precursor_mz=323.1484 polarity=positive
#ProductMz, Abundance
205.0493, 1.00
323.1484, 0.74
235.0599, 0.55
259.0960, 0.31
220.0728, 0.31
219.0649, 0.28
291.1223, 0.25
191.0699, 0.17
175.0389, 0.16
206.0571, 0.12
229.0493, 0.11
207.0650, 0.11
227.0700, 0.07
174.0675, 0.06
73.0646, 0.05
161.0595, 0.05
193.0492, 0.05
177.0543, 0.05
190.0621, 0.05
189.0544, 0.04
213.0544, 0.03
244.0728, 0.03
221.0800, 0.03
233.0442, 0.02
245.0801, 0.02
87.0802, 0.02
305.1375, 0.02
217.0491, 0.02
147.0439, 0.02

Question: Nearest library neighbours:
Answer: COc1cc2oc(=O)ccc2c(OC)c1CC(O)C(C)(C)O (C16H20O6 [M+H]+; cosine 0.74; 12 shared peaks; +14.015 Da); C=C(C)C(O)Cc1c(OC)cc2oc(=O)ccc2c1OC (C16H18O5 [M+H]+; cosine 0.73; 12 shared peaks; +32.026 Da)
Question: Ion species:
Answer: [M+H]+
Question: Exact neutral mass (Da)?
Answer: 322.1416
Question: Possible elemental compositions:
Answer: C17H22O6 (-1.6 ppm), C12H22F4O5 (+2.4 ppm), C15H22ClF3N2 (-3.8 ppm); 17 CHNOPSFCl formulas within 5 ppm
Question: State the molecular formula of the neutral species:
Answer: C17H22O6
Question: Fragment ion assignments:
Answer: 259.0960 C15H15O4+; 235.0599 C12H11O5+; 220.0728 C12H12O4+; 219.0649 C12H11O4+; 205.0493 C11H9O4+
Question: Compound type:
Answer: Phenylpropanoids and polyketides / Coumarins and derivatives
Question: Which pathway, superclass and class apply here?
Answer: Shikimates and Phenylpropanoids; Coumarins
Question: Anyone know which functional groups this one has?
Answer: alcohol; methoxy; benzene ring
Question: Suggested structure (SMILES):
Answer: c12ccc(=O)oc1cc(OC)c(CC(O)C(C)(C)OC)c2OC
Question: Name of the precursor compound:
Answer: 6-[(2S)-2-hydroxy-3-methoxy-3-methylbutyl]-5,7-dimethoxychromen-2-one
Question: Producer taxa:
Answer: Toddalia asiatica
Question: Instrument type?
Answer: Orbitrap ID-X
Question: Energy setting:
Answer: 45% (normalized)
